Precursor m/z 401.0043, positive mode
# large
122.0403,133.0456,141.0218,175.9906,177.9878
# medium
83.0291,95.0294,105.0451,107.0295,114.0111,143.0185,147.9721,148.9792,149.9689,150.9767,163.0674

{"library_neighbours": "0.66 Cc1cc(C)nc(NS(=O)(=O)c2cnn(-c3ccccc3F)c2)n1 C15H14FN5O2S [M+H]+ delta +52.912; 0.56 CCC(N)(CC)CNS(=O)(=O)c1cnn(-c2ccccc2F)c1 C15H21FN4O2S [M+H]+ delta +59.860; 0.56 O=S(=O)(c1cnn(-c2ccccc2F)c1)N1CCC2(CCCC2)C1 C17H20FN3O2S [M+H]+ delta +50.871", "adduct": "[M+H]+", "formula": "C15H11Cl2FN4O2S", "precursor_ion": "C15H12Cl2FN4O2S+", "fragments": "163.0674 C9H8FN2+; 141.0218 C6H6ClN2+; 105.0451 C6H5N2+; 95.0294 C6H4F+", "groups": "sulfonamide, benzene ring, pyridine, pyrazole, aryl fluoride, aryl chloride", "smiles": "Cc1nc(NS(=O)(=O)c2cnn(-c3ccccc3F)c2)c(Cl)cc1Cl", "instrument": "Bruker timsTOF Pro 2", "collision_energy": "60 eV", "ccs": "186.7"}
